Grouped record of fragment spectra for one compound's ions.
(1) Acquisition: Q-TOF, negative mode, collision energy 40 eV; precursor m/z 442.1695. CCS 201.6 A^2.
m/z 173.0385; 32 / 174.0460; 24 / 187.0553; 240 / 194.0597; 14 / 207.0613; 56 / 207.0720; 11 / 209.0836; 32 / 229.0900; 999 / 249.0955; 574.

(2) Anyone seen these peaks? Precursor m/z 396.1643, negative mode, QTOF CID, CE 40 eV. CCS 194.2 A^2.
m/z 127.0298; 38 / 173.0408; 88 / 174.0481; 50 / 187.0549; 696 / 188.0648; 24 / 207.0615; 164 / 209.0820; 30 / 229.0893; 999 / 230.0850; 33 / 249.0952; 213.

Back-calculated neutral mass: 397.1713 from 442.1695 as [M+HCOO]-, 397.1716 from 396.1643 as [M-H]-.
Neutral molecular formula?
C21H21F2N5O
Formula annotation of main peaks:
from the [M+HCOO]- precursor, 249.0955 C12H11F2N4-, 229.0900 C12H10FN4-, 209.0836 C12H9N4-
Identified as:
3-[(2,3-difluorophenyl)methyl]-N-(2-phenylethyl)-5H,6H,7H,8H-[1,2,4]triazolo[4,3-a]pyrazine-7-carboxamide
Structure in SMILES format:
O=C(NCCc1ccccc1)N1CCn2c(Cc3cccc(F)c3F)nnc2C1
